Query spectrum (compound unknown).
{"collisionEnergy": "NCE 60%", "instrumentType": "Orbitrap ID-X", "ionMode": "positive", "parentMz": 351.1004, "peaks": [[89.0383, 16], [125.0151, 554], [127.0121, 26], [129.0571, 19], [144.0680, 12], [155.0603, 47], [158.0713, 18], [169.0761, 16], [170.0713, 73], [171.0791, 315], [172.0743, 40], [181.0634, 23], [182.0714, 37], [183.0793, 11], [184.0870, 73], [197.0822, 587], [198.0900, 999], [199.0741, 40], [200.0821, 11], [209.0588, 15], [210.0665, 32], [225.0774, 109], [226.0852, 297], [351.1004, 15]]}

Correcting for [M+H]+, the parent compound comes out at 351.1004 - 1.0073 = 350.0931 Da.
57 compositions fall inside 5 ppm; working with C19H15ClN4O (-0.9 ppm; RDBE 14).
Major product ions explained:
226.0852 C12H10N4O+, loss of C7H6Cl
225.0774 C12H9N4O+, loss of C7H7Cl
210.0665 C12H8N3O+, loss of C7H8ClN
198.0900 C11H10N4+, loss of C8H6ClO
197.0822 C11H9N4+, loss of C8H7ClO
184.0870 C11H10N3+, loss of C8H6ClNO
182.0714 C11H8N3+, loss of C8H8ClNO
125.0151 C7H6Cl+, loss of C12H10N4O; chlorobenzyl
Which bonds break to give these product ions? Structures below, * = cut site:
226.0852 *n1cc(-c2ccc3c(N)n[nH]c3c2)ccc1=O
225.0774 *n1cc(-c2ccc3c(N)n[nH]c3c2)ccc1=O
210.0665 *c1n[nH]c2cc(-c3ccc(=O)n(*)c3)ccc12
125.0151 *Cc1cccc(Cl)c1
Compound: Nc1n[nH]c2cc(-c3ccc(=O)n(Cc4cccc(Cl)c4)c3)ccc12; Formula: C19H15ClN4O
